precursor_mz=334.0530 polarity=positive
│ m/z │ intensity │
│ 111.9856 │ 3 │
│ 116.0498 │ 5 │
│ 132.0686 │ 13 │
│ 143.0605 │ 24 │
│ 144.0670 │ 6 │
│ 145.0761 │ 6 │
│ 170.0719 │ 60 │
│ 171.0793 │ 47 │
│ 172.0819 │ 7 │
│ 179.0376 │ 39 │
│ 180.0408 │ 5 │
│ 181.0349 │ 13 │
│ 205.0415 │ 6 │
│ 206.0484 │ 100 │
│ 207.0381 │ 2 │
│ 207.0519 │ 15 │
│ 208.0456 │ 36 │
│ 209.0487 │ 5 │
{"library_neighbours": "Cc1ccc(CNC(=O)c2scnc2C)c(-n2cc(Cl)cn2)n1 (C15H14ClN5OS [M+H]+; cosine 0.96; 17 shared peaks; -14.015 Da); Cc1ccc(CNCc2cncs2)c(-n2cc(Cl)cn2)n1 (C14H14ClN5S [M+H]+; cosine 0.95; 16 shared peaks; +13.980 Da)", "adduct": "[M+H]+", "formula": "C14H12ClN5OS", "precursor_ion": "C14H13ClN5OS+", "fragments": "206.0484 C10H9ClN3+; 170.0719 C10H8N3+; 143.0605 C9H7N2+", "smiles": "Cc1ccc(CNC(=O)c2cscn2)c(-n2cc(Cl)cn2)n1", "instrument": "Bruker timsTOF Pro 2", "collision_energy": "40 eV", "ccs": "174.3"}
